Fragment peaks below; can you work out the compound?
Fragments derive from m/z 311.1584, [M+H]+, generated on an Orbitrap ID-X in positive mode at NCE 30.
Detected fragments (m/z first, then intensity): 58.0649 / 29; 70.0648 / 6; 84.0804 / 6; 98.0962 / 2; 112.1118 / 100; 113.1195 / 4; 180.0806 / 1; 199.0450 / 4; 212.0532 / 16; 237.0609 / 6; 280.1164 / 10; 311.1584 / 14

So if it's [M+H]+, the molecule itself is 311.1584 - 1.0073 = 310.1511 Da.
We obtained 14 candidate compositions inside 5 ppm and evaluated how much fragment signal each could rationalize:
C13H21F3N2O3 +2.2 ppm, 99%
C19H22N2S +2.4 ppm, 100%
C11H18N8O3 +3.0 ppm, 99%
C11H26N4O2S2 +4.5 ppm, 100%
Tied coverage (C19H22N2S / C11H26N4O2S2). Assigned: C19H22N2S | +2.4 ppm | RDBE 10
Reading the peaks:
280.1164 C18H18NS+, loss of methylamine (CH5N)
237.0609 C15H11NS+, loss of C4H12N
212.0532 C13H10NS+, loss of C6H13N
112.1118 C7H14N+, loss of C12H9NS
84.0804 C5H10N+, loss of C14H13NS; tetrahydropyridinium (piperidine type)
70.0648 C4H8N+, loss of C15H15NS
58.0649 C3H8N+, loss of C16H15NS
Substructure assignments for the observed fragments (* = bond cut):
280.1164 *CCCC(C*)CN1c2ccccc2Sc2ccccc21
212.0532 *CN1c2ccccc2Sc2ccccc21
112.1118 *CC1CCCN(C)C1
How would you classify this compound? Benzothiazines / Phenothiazines
Everything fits Pecazine, C19H22N2S, SMILES CN1CCCC(CN2c3ccccc3Sc3ccccc32)C1.
